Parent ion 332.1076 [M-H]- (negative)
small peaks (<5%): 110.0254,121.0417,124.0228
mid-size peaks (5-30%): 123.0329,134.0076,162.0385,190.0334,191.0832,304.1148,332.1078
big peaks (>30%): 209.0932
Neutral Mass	333.1147
Formula	C16H19N3O3S
Rdbe	9
Smiles	N12C(=O)CCC1(C(=O)NCC(C)(C)C(N)=O)Sc1ccccc12
Instrument	Bruker timsTOF Pro 2
Collision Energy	stepped 20/40/60 eV
Ccs	178.2
